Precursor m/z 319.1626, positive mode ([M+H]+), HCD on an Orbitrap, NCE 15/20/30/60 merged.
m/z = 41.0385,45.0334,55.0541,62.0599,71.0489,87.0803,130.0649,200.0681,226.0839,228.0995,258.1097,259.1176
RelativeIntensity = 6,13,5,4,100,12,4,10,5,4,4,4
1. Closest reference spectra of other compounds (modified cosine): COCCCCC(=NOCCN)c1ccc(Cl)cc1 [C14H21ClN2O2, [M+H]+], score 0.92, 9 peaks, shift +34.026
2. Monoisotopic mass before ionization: 318.1555
3. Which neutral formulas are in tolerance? C15H21F3N2O2 (-0.6 ppm), C13H26N4OS2 (+1.6 ppm), C18H20F2N2O (+3.0 ppm); 16 CHNOPSFCl formulas within 5 ppm
4. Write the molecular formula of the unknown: C15H21F3N2O2
5. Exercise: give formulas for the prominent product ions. 200.0681 C10H9F3N+, 87.0803 C5H11O+, 71.0489 C4H7O+, 45.0334 C2H5O+, 41.0385 C3H5+
6. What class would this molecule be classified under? Trifluoromethylbenzenes
7. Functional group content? methoxy; primary amine; benzene ring; trifluoromethyl
8. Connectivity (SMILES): COCCCCC(=NOCCN)c1ccc(C(F)(F)F)cc1
9. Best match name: fluvoxamine
